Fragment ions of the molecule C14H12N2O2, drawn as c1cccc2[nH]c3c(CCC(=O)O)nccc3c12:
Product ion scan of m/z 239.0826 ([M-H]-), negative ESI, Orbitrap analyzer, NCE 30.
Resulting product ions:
strong (>30%): 195.092 221.071
medium (5-30%): 180.069 193.076 239.082
